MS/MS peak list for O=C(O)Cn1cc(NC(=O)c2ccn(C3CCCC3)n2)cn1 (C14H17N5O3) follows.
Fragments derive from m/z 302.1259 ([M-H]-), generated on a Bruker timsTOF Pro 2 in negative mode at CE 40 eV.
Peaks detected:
strong (>30%): 190.073 [C8H8N5O-] 135.092 [C8H11N2-] 108.081 122.035 [C5H4N3O-]
medium (5-30%): 106.066 [C7H8N-] 133.076 [C8H9N2-] 67.030 [C3H3N2-] 160.087 [C9H10N3-] 148.041 231.122 229.108 [C12H13N4O-] 175.051
Collision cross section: 183.3
